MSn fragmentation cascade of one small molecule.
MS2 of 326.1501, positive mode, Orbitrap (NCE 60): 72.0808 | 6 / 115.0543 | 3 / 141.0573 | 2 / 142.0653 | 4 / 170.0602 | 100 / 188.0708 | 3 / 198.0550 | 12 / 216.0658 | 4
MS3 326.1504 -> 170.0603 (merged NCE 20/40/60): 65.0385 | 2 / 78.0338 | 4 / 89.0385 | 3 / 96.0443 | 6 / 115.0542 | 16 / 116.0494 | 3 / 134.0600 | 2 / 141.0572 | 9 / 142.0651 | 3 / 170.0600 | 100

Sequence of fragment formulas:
C18H20N3O3+ -(C7H12N2O2)-> C11H8NO+
adduct	[M+H]+
formula	C18H19N3O3
smiles	CC1CN(C(=O)c2cccc(Oc3ccccn3)c2)CC(=O)N1C
